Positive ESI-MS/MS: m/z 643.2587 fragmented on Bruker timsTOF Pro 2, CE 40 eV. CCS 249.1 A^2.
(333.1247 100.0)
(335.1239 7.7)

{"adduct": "[2M+Na]+", "formula": "C15H22N2O3S"}
